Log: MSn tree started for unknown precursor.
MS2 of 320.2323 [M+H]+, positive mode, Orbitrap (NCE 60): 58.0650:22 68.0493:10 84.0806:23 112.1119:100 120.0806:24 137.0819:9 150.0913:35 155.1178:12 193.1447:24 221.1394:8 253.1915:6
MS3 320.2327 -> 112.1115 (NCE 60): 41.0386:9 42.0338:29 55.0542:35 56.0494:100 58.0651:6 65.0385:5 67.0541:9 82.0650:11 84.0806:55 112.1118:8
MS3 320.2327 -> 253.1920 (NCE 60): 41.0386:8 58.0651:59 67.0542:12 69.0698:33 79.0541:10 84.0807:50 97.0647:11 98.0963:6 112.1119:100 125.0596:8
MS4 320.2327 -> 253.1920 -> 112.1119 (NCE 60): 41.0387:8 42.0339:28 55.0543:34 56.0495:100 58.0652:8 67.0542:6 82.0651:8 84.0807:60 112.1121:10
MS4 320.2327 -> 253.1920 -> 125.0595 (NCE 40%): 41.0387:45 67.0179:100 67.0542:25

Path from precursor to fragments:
C18H30N3O2+ -(C11H16N2O2)-> C7H14N+
C18H30N3O2+ -(C4H5N)-> C14H25N2O2+ -(C7H11NO2)-> C7H14N+
C18H30N3O2+ -(C4H5N)-> C14H25N2O2+ -(C7H16N2)-> C7H9O2+
Question: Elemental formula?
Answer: C18H29N3O2
Question: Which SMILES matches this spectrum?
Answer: CCN1CCCC1CNC(=O)CC1(n2cccc2)CCOCC1
Question: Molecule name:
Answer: N-[(1-ethyl-2-pyrrolidinyl)methyl]-2-[4-(1H-pyrrol-1-yl)tetrahydro-2H-pyran-4-yl]acetamide
